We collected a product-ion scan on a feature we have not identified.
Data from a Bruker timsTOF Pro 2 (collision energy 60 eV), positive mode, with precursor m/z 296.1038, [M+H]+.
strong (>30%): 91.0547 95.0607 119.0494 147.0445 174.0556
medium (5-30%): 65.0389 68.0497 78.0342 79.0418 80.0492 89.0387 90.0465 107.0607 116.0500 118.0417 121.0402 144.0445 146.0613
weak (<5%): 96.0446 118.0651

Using [M+H]+, the arithmetic 296.1038 - 1.0073 gives 295.0965 Da for M.
Q: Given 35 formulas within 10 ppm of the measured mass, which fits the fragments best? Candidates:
C13H14FN3O4 -1.1 ppm, 100%
C16H13N3O3 +2.8 ppm, 100%
C11H14ClN7O +5.7 ppm, 100%
C10H14N7O2P +6.3 ppm, 100%
Result: C16H13N3O3 (+2.8 ppm, RDBE 12). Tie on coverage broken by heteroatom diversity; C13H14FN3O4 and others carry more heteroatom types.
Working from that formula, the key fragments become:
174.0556 C10H8NO2+, loss of C6H6N2O
147.0445 C9H7O2+, loss of C7H7N3O
119.0494 C8H7O+, loss of C8H7N3O2
95.0607 C5H7N2+, loss of C11H7NO3
91.0547 C7H7+, loss of C9H7N3O3
Substructures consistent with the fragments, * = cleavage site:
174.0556 *CN1C(=O)c2ccc(C)cc2C1=O
147.0445 *C(=O)c1ccc(C)cc1C(*)=O
95.0607 *Nc1cccnc1
91.0547 *c1ccc(C)cc1*
The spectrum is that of 2-(5-methyl-1,3-dioxo-2,3-dihydro-1H-isoindol-2-yl)-N-(pyridin-3-yl)acetamide, C16H13N3O3, SMILES Cc1ccc2c(c1)C(=O)N(CC(=O)Nc1cccnc1)C2=O.
